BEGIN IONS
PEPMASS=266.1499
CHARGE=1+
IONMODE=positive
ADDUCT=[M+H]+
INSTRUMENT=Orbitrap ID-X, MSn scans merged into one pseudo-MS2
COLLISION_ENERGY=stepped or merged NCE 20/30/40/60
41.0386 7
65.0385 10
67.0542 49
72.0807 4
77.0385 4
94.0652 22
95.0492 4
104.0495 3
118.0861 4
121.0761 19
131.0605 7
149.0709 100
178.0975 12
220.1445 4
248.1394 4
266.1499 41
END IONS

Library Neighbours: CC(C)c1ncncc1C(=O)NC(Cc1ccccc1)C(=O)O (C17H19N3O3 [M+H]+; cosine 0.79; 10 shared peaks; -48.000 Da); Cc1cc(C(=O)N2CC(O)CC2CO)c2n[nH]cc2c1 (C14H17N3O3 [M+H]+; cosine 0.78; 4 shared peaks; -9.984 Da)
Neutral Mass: 265.1426
Candidate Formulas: C13H19N3O3 (-0.1 ppm), C11H21F2N3S (+0.7 ppm), C8H20ClN7O (+3.2 ppm), C7H20N7O2P (+3.8 ppm), C10H20FN3O4 (-4.4 ppm)
Formula: C13H19N3O3
Groups: carboxylic acid, amide, pyrimidine
Name: 2,2-dimethyl-3-{[4-(propan-2-yl)pyrimidin-5-yl]formamido}propanoic acid
Smiles: CC(C)c1ncncc1C(=O)NCC(C)(C)C(=O)O
